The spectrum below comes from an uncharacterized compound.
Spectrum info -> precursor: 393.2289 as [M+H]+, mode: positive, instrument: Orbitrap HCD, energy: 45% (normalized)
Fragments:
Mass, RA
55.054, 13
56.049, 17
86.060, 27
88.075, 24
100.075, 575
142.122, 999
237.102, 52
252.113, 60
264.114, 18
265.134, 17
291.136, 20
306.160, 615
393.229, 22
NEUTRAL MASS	392.2212
PRECURSOR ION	C23H29N4O2+
FRAGMENTS	306.160 C19H20N3O+, 252.113 C15H14N3O+, 237.102 C15H13N2O+, 142.122 C8H16NO+, 100.075 C5H10NO+
NEUTRAL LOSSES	C4H9NO (morpholine) to 306.160
DIAGNOSTIC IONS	100.075 = methylene-morpholinium
FORMULA	C23H28N4O2
RDBE	12
GROUPS	methoxy, tertiary amine, aniline nitrogen, benzene ring, morpholine, pyrimidine
NAME	2-(4-METHOXYPHENYL)-N-[1-(MORPHOLIN-4-YL)BUTAN-2-YL]QUINAZOLIN-4-AMINE
SMILES	CCC(CN1CCOCC1)Nc1nc(-c2ccc(OC)cc2)nc2ccccc12
